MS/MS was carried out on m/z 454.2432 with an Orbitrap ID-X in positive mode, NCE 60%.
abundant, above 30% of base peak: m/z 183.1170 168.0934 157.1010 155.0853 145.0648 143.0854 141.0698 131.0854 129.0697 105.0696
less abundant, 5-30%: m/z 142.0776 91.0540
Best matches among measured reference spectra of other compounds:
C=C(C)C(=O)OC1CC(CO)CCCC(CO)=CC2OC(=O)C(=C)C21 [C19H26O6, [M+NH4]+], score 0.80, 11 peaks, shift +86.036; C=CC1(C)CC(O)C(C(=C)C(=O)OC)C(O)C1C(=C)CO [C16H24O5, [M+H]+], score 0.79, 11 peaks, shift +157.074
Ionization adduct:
[M+NH4]+
Formulas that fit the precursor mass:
C23H32O8 (-0.8 ppm), C19H29ClN8O2 (-1.9 ppm), C21H38Cl2N2OS (+2.7 ppm), C20H38ClN2O2PS (+3.1 ppm), C11H30ClFN10O5 (+4.7 ppm); 70 CHNOPSFCl formulas within 5 ppm
Suggest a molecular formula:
C23H32O8
Compound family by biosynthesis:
Terpenoids; Sesquiterpenoids
Structure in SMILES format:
C=C1C(=O)OC2CC(COC(=O)C(C)C)=C(C(C)CCCOC(C)=O)C(OC(C)=O)C12
Organism(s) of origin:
Eriophyllum lanatum
